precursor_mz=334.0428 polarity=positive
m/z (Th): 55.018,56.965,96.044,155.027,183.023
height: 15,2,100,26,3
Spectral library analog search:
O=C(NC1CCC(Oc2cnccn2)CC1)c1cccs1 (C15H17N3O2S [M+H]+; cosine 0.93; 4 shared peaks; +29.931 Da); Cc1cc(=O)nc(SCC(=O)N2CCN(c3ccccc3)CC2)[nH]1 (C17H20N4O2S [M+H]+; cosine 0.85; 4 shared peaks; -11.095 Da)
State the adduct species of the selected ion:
[M+H]+
Based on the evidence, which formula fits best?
C13H11N5O2S2
Which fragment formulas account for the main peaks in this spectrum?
183.023 C7H7N2O2S+, 155.027 C6H7N2OS+
MS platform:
Orbitrap ID-X
Which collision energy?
60% (normalized)
